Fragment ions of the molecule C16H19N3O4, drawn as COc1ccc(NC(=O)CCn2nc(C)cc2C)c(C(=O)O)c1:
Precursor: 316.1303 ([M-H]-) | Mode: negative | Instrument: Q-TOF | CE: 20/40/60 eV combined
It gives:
Strong, >30%: 95.0617 [C5H7N2-]; 134.0252 [C7H4NO2-]; 161.0485 [C9H7NO2-]; 166.0510 [C8H8NO3-]; 176.0718 [C10H10NO2-]; 257.1172; 272.1409 [C15H18N3O2-]; 316.1307 [C16H18N3O4-]
Medium, 5-30%: 78.0347 [C5H4N-]; 106.0297 [C6H4NO-]; 107.0377 [C6H5NO-]; 220.0619 [C11H10NO4-]
Weak, <5%: 122.0610 [C7H8NO-]; 199.0876
